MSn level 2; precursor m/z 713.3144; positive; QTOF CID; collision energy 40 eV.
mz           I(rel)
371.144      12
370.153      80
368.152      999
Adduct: [2M+Na]+
Formula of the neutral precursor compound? C17H23N5OS
Major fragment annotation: 368.152 C17H23N5NaOS+
